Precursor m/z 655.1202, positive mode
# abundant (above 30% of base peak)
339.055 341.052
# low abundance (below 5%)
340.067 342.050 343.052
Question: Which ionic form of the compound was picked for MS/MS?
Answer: [2M+Na]+
Question: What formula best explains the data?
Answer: C13H17ClN2O3S
Question: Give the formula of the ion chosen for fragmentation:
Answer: C26H34Cl2N4NaO6S2+
Question: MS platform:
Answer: Bruker timsTOF Pro 2
Question: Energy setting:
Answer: 40 eV
Question: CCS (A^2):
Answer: 234.2
